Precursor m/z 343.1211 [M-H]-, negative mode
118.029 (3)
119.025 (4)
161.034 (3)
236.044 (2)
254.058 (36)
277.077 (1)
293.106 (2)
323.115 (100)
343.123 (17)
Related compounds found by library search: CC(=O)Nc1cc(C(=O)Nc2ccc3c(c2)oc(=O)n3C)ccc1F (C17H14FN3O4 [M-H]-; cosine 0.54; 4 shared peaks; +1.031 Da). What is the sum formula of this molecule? C17H17FN4O3. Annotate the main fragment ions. 323.115 C17H15N4O3-; 161.034 C8H5N2O2-; 119.025 C6H3N2O-. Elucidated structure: c1(C(=O)Nc2cc(C(N)=O)ccc2F)ccc(N2CCOCC2)nc1. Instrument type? Bruker timsTOF Pro 2. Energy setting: 20/40/60 eV combined. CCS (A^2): 198.1.
